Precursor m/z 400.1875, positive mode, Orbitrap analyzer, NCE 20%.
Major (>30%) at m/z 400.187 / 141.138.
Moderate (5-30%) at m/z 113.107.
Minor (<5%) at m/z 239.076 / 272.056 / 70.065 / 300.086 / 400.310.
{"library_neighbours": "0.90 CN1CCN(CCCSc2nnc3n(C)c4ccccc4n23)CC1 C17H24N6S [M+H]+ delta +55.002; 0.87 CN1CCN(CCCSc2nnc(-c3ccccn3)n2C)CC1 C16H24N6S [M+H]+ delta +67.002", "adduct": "[M+H]+", "formula": "C22H29N3S2", "fragments": "141.138 C8H17N2+, 113.107 C6H13N2+", "rdbe": "10", "class": "Organoheterocyclic compounds > Benzothiazines > Phenothiazines", "groups": "tertiary amine, aniline nitrogen, thioether, benzene ring, piperazine", "smiles": "CCSc1ccc2c(c1)N(CCCN1CCN(C)CC1)c1ccccc1S2", "name": "thiethylperazine"}
